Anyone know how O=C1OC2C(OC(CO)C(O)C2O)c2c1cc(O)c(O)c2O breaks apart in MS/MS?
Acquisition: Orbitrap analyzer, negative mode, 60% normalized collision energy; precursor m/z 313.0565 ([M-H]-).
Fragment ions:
{93.0348(0.06); 121.0298(0.10); 123.0455(0.13); 137.0248(0.18); 145.0299(0.07); 149.0248(0.16); 151.0404(0.18); 164.0119(0.06); 165.0197(0.32); 192.0069(0.06); 193.0145(1.00); 207.0302(0.15)}
